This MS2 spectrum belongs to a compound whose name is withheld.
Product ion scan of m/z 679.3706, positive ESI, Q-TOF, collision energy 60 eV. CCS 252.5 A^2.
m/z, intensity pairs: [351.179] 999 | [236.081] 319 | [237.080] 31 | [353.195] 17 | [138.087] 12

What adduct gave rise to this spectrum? [2M+Na]+
Composition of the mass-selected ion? C36H48N8NaO4+
MolecularFormula: C18H24N4O2
Which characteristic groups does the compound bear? alcohol, urea, benzene ring, piperidine, pyrazole
Structure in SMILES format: CC(NC(=O)N1CCCC(CO)C1)c1cccc(-n2cccn2)c1
